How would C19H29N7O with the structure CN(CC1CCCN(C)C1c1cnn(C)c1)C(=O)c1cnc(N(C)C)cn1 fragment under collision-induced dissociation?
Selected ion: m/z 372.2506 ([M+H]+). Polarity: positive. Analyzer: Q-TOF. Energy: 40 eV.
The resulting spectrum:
95.0613 <274> 108.0817 <32> 110.0971 <53> 122.0720 <111> 135.0924 <361> 149.1080 <54> 150.0669 <1000> 161.1082 <60> 192.1504 <140> 193.1089 <23> 313.2144 <47>
